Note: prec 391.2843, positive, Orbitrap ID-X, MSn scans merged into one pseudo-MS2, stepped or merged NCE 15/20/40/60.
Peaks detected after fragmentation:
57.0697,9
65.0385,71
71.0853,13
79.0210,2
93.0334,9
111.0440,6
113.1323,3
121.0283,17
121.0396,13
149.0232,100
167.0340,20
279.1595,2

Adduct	[M+H]+
Neutral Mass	390.2770
Candidate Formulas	C24H38O4 (0.0 ppm), C17H38N6O2S (-1.7 ppm), C19H39ClN4O2 (+2.2 ppm), C15H32F2N10 (-2.4 ppm), C25H39FS (+3.5 ppm); 11 CHNOPSFCl formulas within 5 ppm
Formula	C24H38O4
Groups	ester; benzene ring; long alkyl chain
Smiles	CCCCCCCCOC(=O)c1ccccc1C(=O)OCCCCCCCC
Name	Dioctyl phthalate
